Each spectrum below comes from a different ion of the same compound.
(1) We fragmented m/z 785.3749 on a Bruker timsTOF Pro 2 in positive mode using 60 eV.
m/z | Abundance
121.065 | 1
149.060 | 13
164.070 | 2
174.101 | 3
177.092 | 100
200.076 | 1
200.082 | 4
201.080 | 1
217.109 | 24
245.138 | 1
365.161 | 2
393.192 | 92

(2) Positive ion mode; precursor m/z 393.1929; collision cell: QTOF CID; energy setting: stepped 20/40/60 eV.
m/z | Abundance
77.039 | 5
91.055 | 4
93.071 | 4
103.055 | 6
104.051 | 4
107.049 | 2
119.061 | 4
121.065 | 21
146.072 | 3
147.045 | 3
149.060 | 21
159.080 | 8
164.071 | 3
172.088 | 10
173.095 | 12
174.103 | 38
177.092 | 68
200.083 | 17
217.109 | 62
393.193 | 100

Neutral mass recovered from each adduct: 392.1838 from 785.3749 as [2M+H]+, 392.1856 from 393.1929 as [M+H]+.
FORMULA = C22H24N4O3
FRAGMENTS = from the [M+H]+ precursor, 217.109 C11H13N4O+; 177.092 C11H13O2+; 174.103 C10H12N3+; 149.060 C9H9O2+; 121.065 C8H9O+
SMILES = CCOc1ccc2c(c1)C(NC(=O)c1ccc(-c3n[nH]c(CC)n3)cc1)CCO2
